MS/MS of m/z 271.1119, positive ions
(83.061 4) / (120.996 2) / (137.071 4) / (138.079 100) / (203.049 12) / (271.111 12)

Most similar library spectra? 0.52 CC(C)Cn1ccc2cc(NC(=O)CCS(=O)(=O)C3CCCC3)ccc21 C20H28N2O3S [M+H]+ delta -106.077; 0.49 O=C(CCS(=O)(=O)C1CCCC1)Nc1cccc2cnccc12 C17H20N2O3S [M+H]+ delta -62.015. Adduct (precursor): [M+H]+. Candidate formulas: C12H18N2O3S (+3.0 ppm), C10H23O4PS (-3.1 ppm), C17H15FO2 (-3.6 ppm), C13H19O4P (+9.4 ppm), C9H22N2O3S2 (-9.5 ppm); 28 CHNOPSFCl formulas within 10 ppm. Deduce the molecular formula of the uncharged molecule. C12H18N2O3S. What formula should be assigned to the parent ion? C12H19N2O3S+. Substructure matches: sulfone. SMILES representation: c1(C(C)S(=O)(=O)C2CCCC2)nc(C2CC2)no1. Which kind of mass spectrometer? Bruker timsTOF Pro 2. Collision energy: 20 eV. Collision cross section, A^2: 160.3.
